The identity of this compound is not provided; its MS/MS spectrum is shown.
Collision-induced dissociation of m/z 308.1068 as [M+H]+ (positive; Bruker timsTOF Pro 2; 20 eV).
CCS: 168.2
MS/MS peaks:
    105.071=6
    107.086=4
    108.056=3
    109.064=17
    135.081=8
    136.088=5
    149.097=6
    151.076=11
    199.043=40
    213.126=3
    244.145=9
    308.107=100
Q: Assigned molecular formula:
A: C14H17N3O3S
Q: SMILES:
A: COc1cc(C)cc(C)c1S(=O)(=O)N(C)c1cnccn1
